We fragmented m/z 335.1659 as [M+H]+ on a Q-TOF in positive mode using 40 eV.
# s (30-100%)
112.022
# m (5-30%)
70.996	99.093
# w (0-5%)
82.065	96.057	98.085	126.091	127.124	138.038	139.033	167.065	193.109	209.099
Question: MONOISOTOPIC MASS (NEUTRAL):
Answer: 334.1576
Question: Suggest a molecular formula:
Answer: C15H22N6OS
Question: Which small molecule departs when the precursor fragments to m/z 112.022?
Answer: C10H17N5O
Question: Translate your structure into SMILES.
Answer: c1(C)nc(CN2CCCN(C(=O)C(C)n3cncn3)CC2)cs1
